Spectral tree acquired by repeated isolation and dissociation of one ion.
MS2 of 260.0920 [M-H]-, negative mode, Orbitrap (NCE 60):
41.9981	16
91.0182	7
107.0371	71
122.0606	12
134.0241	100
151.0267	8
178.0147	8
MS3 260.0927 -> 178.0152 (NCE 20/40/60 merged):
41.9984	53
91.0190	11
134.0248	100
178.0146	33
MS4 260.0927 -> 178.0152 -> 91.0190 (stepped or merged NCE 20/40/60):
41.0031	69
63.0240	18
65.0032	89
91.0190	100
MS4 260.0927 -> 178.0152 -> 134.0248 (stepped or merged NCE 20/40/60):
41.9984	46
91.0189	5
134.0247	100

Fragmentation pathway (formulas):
C14H14NO4- -(C6H10)-> C8H4NO4- -(C2HNO3)-> C6H3O-
C14H14NO4- -(C6H10)-> C8H4NO4- -(CO2)-> C7H4NO2-
1. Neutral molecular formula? C14H15NO4
2. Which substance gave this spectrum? 4-(cyclopent-3-ene-1-amido)-2-methoxybenzoic acid
3. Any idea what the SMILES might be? COc1cc(NC(=O)C2CC=CC2)ccc1C(=O)O
